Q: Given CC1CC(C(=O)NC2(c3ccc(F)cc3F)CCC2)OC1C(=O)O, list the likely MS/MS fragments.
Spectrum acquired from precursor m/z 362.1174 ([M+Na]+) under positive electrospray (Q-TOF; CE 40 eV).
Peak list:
(167.067, 100) C10H9F2+, (196.059, 37) C7H11NNaO4+, (196.054, 31) C11H8FNNa+, (152.039, 25), (139.037, 22) C5H8NaO3+, (127.038, 18) C4H8NaO3+, (151.033, 15), (84.079, 15) C5H10N+, (127.035, 12) C7H5F2+, (165.105, 12), (147.060, 12)
CCS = 181.8
